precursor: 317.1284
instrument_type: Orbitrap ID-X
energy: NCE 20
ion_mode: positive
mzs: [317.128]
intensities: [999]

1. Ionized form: [M+H]+
2. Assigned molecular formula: C20H16N2O2
